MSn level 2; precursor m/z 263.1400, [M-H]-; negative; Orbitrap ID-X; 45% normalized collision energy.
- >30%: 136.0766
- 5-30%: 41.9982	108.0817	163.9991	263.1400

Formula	C14H20N2O3
Smiles	C1(C)(NC(=O)c2cc(C(C)C)[nH]c(=O)c2)CCOC1
